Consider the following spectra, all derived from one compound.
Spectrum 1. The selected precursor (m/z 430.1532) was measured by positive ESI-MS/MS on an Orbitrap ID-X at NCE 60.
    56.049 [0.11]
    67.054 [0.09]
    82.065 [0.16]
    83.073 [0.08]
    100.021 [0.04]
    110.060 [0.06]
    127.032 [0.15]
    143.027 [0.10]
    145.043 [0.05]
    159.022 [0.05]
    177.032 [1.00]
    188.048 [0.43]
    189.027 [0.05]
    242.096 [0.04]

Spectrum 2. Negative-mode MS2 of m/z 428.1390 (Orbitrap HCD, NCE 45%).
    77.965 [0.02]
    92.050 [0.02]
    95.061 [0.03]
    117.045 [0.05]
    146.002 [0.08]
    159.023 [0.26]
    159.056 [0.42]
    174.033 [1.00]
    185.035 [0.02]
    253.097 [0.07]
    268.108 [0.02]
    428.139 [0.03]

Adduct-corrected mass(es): 429.1459 from 430.1532 as [M+H]+; 429.1463 from 428.1390 as [M-H]-.
Question: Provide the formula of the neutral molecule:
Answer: C20H23N5O4S
Question: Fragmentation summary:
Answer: from the [M+H]+ precursor, 188.048 C6H10N3O2S+, 143.027 C5H7N2OS+, 82.065 C5H8N+, 67.054 C5H7+, 56.049 C3H6N+
Question: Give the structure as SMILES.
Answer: CCn1cnc(S(=O)(=O)N2CCC(C(=O)Nc3cccc(-c4ccno4)c3)CC2)c1
Question: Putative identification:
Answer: 1-[(1-ETHYL-1H-IMIDAZOL-4-YL)SULFONYL]-N-[3-(1,2-OXAZOL-5-YL)PHENYL]PIPERIDINE-4-CARBOXAMIDE
